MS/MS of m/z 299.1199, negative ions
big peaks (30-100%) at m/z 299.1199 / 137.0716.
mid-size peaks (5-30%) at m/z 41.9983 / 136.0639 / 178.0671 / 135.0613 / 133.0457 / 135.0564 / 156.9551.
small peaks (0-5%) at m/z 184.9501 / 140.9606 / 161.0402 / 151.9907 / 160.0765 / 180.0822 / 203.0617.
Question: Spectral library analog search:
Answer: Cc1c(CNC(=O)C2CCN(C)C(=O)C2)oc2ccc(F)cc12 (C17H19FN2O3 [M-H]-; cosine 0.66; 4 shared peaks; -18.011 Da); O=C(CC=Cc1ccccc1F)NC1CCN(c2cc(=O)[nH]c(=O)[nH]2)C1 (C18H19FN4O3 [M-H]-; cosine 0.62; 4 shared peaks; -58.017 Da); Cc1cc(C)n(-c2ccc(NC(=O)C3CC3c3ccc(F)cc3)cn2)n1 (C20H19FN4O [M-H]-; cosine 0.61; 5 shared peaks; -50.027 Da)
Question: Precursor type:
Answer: [M-H]-
Question: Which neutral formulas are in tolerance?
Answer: C17H17FN2O2 (-0.8 ppm), C9H19ClF2N6O (-1.7 ppm), C12H26ClO4P (+4.8 ppm); 20 CHNOPSFCl formulas within 5 ppm
Question: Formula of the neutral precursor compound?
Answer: C17H17FN2O2
Question: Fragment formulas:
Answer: 178.0671 C10H9FNO-; 137.0716 C7H9N2O-; 136.0639 C7H8N2O-; 135.0613 C9H8F-; 41.9983 CNO-
Question: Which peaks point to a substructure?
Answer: 41.9983 = cyanate
Question: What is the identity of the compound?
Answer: 2-(4-fluorophenyl)-N-(4,5,6,7-tetrahydro-1,2-benzoxazol-3-yl)cyclopropane-1-carboxamide
Question: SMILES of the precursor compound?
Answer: O=C(Nc1noc2c1CCCC2)C1CC1c1ccc(F)cc1
Question: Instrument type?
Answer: Orbitrap ID-X, MSn scans merged into one pseudo-MS2
Question: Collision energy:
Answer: stepped or merged NCE 20/30/40/60
